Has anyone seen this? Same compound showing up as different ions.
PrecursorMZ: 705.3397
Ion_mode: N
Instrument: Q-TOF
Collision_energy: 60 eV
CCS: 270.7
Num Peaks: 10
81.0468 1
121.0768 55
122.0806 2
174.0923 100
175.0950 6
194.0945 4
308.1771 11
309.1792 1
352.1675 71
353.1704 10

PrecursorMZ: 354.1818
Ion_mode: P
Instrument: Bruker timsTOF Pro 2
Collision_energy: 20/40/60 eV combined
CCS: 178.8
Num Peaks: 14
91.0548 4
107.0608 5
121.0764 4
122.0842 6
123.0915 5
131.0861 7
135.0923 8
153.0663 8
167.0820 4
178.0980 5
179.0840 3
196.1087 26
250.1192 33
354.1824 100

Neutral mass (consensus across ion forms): 353.1735 from 705.3397 as [2M-H]-; 353.1745 from 354.1818 as [M+H]+
What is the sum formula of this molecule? C20H23N3O3. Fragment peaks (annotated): from the [M+H]+ precursor, 250.1192 C12H16N3O3+, 196.1087 C9H14N3O2+, 153.0663 C7H9N2O2+, 135.0923 C8H11N2+, 131.0861 C10H11+. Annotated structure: C(=O)(C1CC(c2ccccc2)C1)N1CC(C(=O)O)C(c2cncn2C)C1.
